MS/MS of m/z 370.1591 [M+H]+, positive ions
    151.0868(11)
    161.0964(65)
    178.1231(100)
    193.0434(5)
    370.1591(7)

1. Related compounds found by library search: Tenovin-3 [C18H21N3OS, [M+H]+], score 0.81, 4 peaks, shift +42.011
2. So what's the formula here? C20H23N3O2S
3. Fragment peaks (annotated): 193.0434 C9H9N2OS+; 178.1231 C11H16NO+; 161.0964 C11H13O+; 151.0868 C8H11N2O+
4. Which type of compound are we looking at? Benzene and substituted derivatives / N-phenylthioureas
5. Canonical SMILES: CC(=O)Nc1ccc(NC(=S)NC(=O)c2ccc(C(C)(C)C)cc2)cc1
6. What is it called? Tenovin-1
7. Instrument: Orbitrap ID-X
8. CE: NCE 20
